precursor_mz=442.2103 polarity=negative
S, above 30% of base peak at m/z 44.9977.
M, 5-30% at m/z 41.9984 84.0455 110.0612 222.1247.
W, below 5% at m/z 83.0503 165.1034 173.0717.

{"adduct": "[M+HCOO]-", "formula": "C21H27N5O3", "fragments": "222.1247 C11H16N3O2-; 110.0612 C6H8NO-; 84.0455 C4H6NO-; 83.0503 C5H7O-; 41.9984 CNO-", "diagnostic_ions": "41.9984 = cyanate", "smiles": "CC(CNC(=O)N1CCC(NC(=O)C2CC2)CC1)c1nc(-c2ccccc2)no1", "name": "4-cyclopropaneamido-N-[2-(3-phenyl-1,2,4-oxadiazol-5-yl)propyl]piperidine-1-carboxamide", "instrument": "Orbitrap ID-X, MSn scans merged into one pseudo-MS2", "collision_energy": "NCE 15/20/40/60 merged"}
